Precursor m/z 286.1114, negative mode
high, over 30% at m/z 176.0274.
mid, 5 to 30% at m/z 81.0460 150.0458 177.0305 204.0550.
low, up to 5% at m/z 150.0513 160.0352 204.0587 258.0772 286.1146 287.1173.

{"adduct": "[M-H]-", "neutral_mass": "287.1182", "candidate_formulas": "C14H14FN5O (+1.5 ppm), C13H21NO4S (-1.6 ppm), C11H15F2N5O2 (-2.5 ppm), C17H13N5 (+5.5 ppm), C7H19FN5O4P (+9.8 ppm); 27 CHNOPSFCl formulas within 10 ppm", "formula": "C14H14FN5O", "fragments": "176.0274 C8H3FN3O-; 81.0460 C4H5N2-", "smiles": "CCn1c(NC(=O)c2ccnn2C)nc2cc(F)ccc21", "instrument": "Bruker timsTOF Pro 2", "collision_energy": "40 eV", "ccs": "166.2"}
